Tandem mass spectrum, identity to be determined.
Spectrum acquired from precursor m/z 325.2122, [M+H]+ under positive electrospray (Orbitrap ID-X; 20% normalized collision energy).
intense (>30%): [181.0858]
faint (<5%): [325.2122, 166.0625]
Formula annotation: C17H28N2O4. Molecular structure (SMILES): COc1ccc(CNCCCN2CCOCC2)c(OC)c1OC.
